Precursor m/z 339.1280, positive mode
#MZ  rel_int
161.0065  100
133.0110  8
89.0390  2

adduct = [M+H]+
formula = C18H18N4OS
smiles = O=C(c1cc2ccccc2s1)N1CCC(Nc2cccnn2)CC1
instrument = Bruker timsTOF Pro 2
collision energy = 40 eV
ccs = 178.5
